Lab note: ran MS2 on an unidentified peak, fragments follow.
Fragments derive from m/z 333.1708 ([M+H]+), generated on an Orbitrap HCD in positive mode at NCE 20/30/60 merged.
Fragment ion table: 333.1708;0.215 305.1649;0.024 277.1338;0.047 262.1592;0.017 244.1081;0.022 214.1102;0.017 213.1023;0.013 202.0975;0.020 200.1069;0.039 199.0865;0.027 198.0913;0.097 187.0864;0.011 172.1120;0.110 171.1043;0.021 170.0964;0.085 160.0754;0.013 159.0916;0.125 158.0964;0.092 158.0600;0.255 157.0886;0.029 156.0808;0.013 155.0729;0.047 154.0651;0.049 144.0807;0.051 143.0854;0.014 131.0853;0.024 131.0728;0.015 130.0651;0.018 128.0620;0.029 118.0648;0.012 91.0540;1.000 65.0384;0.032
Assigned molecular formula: C20H20N4O. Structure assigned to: N-benzyl-5-cyclopropyl-1-(4-methylphenyl)-1H-1,2,3-triazole-4-carboxamide. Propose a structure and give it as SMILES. c1(C)ccc(-n2nnc(C(=O)NCc3ccccc3)c2C2CC2)cc1.
